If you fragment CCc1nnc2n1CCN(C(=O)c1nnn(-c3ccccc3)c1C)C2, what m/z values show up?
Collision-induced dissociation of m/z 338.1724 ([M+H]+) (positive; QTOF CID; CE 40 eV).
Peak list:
MAJOR, > 30 %: 118.0655, 130.0656, 151.0984, 158.0606, 160.0760
MODERATE, 5–30 %: 77.0393, 103.0547, 110.0720, 117.0579, 124.0875, 132.0808, 143.0733, 144.0816, 153.1141, 157.0770, 185.0714, 201.1029, 217.1095, 218.1168, 254.1412
